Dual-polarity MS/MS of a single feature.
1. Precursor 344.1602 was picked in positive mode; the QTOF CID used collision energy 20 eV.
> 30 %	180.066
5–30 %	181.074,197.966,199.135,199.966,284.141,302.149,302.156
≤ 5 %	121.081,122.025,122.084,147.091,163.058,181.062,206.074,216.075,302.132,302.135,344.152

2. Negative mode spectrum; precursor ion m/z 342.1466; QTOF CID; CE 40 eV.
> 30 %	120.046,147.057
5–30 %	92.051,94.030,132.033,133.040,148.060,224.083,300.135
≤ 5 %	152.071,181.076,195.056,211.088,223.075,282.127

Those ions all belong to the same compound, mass 343.1529 from 344.1602 as [M+H]+, 343.1539 from 342.1466 as [M-H]-.
Q: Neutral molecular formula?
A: C18H21N3O4
Q: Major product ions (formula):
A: from the [M-H]- precursor, 224.083 C13H10N3O-; 147.057 C8H7N2O-; 132.033 C7H4N2O-; 120.046 C7H6NO-; 94.030 C5H4NO-
Q: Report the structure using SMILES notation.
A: COCCn1cc(C(=O)Nc2ccccc2N(C)C(C)=O)ccc1=O
